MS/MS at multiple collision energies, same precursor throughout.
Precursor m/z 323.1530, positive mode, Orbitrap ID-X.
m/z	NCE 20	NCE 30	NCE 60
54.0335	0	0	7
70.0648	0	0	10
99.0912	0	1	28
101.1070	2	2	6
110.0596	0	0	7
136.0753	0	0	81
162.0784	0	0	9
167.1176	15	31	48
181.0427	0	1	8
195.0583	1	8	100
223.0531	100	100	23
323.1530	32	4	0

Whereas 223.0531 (C10H11N2O2S+) is the most intense fragment under gentle conditions, 195.0583 (C9H11N2OS+) prevails under harsh ones.
1. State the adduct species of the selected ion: [M+H]+
2. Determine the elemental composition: C15H22N4O2S
3. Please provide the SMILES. Cc1nc2n(c(=O)c1C)C(CC(=O)N1CCN(C)CC1)CS2
